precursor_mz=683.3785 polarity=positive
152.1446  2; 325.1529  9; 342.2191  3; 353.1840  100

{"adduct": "[2M+Na]+", "formula": "C19H26N2O3", "smiles": "COCC1(C(=O)NCc2cccc(NC(=O)C3CCC3)c2)CCC1", "instrument": "Bruker timsTOF Pro 2", "collision_energy": "60 eV", "ccs": "255.5"}
